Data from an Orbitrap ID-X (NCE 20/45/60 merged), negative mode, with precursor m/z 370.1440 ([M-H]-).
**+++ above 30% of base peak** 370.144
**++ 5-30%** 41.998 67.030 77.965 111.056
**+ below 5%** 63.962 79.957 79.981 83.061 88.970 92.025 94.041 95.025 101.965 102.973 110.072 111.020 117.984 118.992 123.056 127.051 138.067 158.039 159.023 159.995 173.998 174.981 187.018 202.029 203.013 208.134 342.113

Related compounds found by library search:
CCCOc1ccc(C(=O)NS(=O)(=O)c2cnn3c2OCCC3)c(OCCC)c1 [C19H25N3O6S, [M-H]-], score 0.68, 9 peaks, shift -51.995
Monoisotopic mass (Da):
371.1515
Candidate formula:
C16H25N3O5S
What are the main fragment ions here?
173.998 C4H4N3O3S-; 118.992 C2H3N2O2S-; 111.056 C5H7N2O-; 79.957 O3S-; 77.965 NO2S-; 67.030 C3H3N2-; 41.998 CNO-
Which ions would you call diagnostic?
41.998 = cyanate
Putative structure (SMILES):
CC(C)C1CC(CC(=O)NS(=O)(=O)c2cnn3c2OCCC3)CCO1
